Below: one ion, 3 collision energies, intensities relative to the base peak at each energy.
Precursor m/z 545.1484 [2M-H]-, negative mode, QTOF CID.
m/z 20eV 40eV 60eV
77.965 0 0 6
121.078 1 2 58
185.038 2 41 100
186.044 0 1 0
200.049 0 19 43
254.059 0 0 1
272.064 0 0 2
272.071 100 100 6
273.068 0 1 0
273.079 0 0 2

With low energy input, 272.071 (C10H14N3O4S-) is the prominent product ion; with high energy input, 185.038 (C7H9N2O2S-) is.
Q: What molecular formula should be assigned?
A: C10H15N3O4S
Q: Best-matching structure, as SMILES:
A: CC(NS(=O)(=O)c1cnn(CC2CC2)c1)C(=O)O
